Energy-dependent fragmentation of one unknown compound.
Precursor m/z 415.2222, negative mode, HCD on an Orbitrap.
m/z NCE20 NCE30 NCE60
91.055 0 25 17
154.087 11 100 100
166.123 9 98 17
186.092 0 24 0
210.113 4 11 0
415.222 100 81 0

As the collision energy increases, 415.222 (C23H31N2O5-) gives way to 154.087 (C8H12NO2-) as the dominant ion.
Adduct	[M-H]-
Fragments	210.113 C11H16NO3-, 186.092 C12H12NO-, 166.123 C10H16NO-, 154.087 C8H12NO2-, 91.055 C7H7-
Formula	C23H32N2O5
Class	Carboxylic acids and derivatives / Amino acids, peptides, and analogues
Smiles	CCOC(=O)C(CCc1ccccc1)NC(C)C(=O)N1C(C(=O)O)CC2CCCC21
Name	Ramipril (Altace)
